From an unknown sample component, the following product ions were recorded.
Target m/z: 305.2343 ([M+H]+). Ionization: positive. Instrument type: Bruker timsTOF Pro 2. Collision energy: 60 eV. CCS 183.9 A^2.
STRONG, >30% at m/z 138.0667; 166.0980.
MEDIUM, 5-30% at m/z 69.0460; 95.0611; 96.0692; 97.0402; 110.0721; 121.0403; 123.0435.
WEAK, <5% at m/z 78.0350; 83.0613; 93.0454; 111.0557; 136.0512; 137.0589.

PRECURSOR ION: C17H29N4O+
FORMULA: C17H28N4O
RDBE: 6
NAME: 3-(2-cyclohexylcyclopropyl)-1-(1-ethyl-3,5-dimethyl-1H-pyrazol-4-yl)urea
SMILES: CCn1nc(C)c(NC(=O)NC2CC2C2CCCCC2)c1C
